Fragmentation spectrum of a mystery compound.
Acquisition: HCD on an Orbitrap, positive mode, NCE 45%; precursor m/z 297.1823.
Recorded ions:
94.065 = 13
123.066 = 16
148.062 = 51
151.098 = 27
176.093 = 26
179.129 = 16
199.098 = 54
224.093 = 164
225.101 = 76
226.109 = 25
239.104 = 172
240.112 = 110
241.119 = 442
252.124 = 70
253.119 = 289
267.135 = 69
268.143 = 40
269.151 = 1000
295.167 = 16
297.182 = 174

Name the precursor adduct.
[M+H]+
Which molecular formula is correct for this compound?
C16H20N6
Enter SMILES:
CCN(CC)c1nc(Nc2ccccc2)c2cnn(C)c2n1
What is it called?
N~6~,N~6~-diethyl-1-methyl-N~4~-phenyl-1H-pyrazolo(3,4-d)pyrimidine-4,6-diamine
